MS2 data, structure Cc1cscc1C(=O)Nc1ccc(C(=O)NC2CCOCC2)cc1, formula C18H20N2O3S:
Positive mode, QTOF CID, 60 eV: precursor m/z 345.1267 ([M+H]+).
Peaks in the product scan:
strong (>30%): 125.006
medium (5-30%): 97.011 127.003
weak (<5%): 121.029
Ion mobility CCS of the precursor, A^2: 192.3
